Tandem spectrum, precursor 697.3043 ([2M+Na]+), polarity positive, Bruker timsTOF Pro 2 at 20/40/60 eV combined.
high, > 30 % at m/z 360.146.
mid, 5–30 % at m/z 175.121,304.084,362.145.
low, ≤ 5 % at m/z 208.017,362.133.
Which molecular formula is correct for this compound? C15H23N5O2S
Can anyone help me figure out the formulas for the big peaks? 360.146 C15H23N5NaO2S+; 175.121 C9H16N2Na+
Assigned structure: Cc1cc(C)nc(NS(=O)(=O)c2c(C)nn(C(C)(C)C)c2C)n1
